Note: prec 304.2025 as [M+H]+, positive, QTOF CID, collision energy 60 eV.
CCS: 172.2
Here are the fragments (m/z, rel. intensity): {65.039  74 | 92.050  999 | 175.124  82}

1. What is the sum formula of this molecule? C17H25N3O2
2. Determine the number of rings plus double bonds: 7
3. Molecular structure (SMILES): O=C(C1CCCCN1Cc1cccnc1)N1CCCC(O)C1
